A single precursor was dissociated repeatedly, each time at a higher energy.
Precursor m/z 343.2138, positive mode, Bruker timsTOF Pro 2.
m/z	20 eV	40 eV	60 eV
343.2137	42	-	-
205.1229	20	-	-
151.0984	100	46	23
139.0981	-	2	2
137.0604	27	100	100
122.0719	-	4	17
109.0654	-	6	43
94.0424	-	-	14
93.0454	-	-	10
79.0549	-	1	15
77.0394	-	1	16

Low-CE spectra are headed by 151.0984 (C7H11N4+); high-CE spectra are headed by 137.0604 (C8H9O2+).
ADDUCT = [M+H]+
FRAGMENTS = 205.1229 C13H17O2+, 151.0984 C7H11N4+, 137.0604 C8H9O2+, 122.0719 C6H8N3+, 109.0654 C7H9O+, 79.0549 C6H7+, 77.0394 C6H5+
FORMULA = C19H26N4O2
SMILES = COc1ccc(CNc2nccc(N(C)C)n2)c(OC2CCCC2)c1
NAME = N2-{[2-(cyclopentyloxy)-4-methoxyphenyl]methyl}-N4,N4-dimethylpyrimidine-2,4-diamine
